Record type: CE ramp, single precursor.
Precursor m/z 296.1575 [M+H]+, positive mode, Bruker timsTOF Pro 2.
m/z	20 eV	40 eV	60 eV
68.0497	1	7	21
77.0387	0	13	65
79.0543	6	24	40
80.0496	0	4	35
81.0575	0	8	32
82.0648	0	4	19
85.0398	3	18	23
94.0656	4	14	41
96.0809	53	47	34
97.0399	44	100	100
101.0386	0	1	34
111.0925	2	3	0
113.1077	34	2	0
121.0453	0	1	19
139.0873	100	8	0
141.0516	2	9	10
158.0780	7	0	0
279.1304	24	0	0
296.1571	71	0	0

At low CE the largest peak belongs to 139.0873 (C7H11N2O+); by high CE, 97.0399 (C4H5N2O+) is largest.
- What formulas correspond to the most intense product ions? 279.1304 C15H17F2N2O+, 141.0516 C8H7F2+, 139.0873 C7H11N2O+, 121.0453 C8H6F+, 113.1077 C6H13N2+, 101.0386 C8H5+, 97.0399 C4H5N2O+, 96.0809 C6H10N+
- Molecular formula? C15H19F2N3O
- SMILES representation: C(CNC(=O)N1CC2CCC2(N)C1)c1ccc(F)cc1F
- Identified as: rac-(1R,5S)-1-amino-N-[2-(2,4-difluorophenyl)ethyl]-3-azabicyclo[3.2.0]heptane-3-carboxamide
